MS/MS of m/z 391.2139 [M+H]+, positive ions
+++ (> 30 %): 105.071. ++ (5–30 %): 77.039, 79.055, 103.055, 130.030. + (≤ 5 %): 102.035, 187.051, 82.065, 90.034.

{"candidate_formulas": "C16H31F4N2O2P (+1.8 ppm), C22H31ClN2O2 (-2.0 ppm), C23H26N4O2 (+2.7 ppm), C11H32FN8O2PS (-6.2 ppm), C28H26N2 (-7.6 ppm); 74 CHNOPSFCl formulas within 10 ppm", "formula": "C23H26N4O2", "fragments": "105.071 C8H9+; 79.055 C6H7+; 77.039 C6H5+", "smiles": "Cc1noc(-c2ccccc2C(=O)NC2CCN(Cc3ccccc3C)CC2)n1", "instrument": "Bruker timsTOF Pro 2", "collision_energy": "60 eV", "ccs": "191.0"}
